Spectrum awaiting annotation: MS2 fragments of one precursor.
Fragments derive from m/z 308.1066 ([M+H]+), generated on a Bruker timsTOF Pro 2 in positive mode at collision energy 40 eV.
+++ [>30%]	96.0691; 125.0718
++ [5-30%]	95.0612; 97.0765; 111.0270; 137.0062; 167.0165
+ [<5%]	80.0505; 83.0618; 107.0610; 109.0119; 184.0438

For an [M+H]+ ion, the uncharged species has mass 308.1066 - 1.0073 = 307.0993 Da.
Taking C14H17N3O3S from the 46 candidates at 10 ppm (+0.9 ppm error, RDBE 8).
Candidate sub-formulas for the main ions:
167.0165 C8H7O2S+, loss of C6H11N3O
137.0062 C7H5OS+, loss of C7H13N3O2
125.0718 C6H9N2O+, loss of C8H9NO2S
111.0270 C6H7S+, loss of C8H11N3O3
97.0765 C5H9N2+, loss of C9H9NO3S
96.0691 C5H8N2+, loss of C9H10NO3S
95.0612 C5H7N2+, loss of C9H11NO3S
Observed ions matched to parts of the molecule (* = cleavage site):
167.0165 *C(=O)c1cc2c(s1)CCOC2
137.0062 *c1cc2c(s1)CCOC2
125.0718 *C(CO)c1cnn(C)c1
97.0765 *C(*)c1cnn(C)c1
Hit: N-[2-hydroxy-1-(1-methyl-1H-pyrazol-4-yl)ethyl]-4H,6H,7H-thieno[3,2-c]pyran-2-carboxamide, C14H17N3O3S, Cn1cc(C(CO)NC(=O)c2cc3c(s2)CCOC3)cn1
Similar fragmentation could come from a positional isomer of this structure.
